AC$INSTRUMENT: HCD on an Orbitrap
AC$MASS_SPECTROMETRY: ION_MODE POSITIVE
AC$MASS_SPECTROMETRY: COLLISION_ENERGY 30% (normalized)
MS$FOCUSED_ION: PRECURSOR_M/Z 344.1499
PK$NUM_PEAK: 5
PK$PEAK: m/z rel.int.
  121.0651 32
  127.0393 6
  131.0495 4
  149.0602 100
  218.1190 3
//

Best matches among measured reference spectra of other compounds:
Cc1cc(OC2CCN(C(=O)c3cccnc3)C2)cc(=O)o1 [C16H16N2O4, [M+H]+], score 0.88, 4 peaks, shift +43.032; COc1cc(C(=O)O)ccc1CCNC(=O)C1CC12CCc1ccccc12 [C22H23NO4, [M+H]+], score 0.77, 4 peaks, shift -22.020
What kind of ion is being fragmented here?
[M+H]+
Which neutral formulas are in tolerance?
C12H21N7O3S (-0.1 ppm), C19H21NO5 (+1.9 ppm), C17H23F2NO2S (+2.5 ppm), C9H22FN7O4S (-3.4 ppm), C13H22N5O4P (+4.9 ppm); 25 CHNOPSFCl formulas within 5 ppm
Formula:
C19H21NO5
Identify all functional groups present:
amide; benzene ring; pyrrolidine
Report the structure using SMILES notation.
c1ccc(C(=O)N2CCC(Oc3cc(C)oc(=O)c3)C2)c(OCC)c1
